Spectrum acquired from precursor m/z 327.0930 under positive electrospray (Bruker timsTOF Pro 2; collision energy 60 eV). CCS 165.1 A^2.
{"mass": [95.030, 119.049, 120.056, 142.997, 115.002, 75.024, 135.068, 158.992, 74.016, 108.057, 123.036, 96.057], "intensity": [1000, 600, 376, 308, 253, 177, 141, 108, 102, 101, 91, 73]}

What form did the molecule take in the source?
[M+H]+
Exact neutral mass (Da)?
326.0849
Give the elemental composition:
C13H15FN4O3S
Main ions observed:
158.992 C6H4FO2S+, 142.997 C6H4FOS+, 120.056 C6H6N3+, 115.002 C5H4FS+, 95.030 C6H4F+
What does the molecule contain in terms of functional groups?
methoxy; sulfonamide; benzene ring; pyrrolidine; aryl fluoride
Assigned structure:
COC1CC(c2ncn[nH]2)N(S(=O)(=O)c2ccccc2F)C1
